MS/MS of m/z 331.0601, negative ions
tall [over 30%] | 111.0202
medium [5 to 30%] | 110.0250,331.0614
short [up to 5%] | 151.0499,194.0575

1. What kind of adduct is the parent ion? [M-H]-
2. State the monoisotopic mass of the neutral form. 332.0676
3. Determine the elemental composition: C15H13ClN4O3
4. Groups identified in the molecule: amide; benzene ring; aryl chloride
5. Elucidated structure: Cc1cc(C(=O)NC(C)c2nc(-c3ccc(Cl)cc3)no2)on1
6. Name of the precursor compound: N-{1-[3-(4-chlorophenyl)-1,2,4-oxadiazol-5-yl]ethyl}-3-methyl-1,2-oxazole-5-carboxamide
7. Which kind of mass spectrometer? Bruker timsTOF Pro 2
8. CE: 20 eV
9. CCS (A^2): 185.9
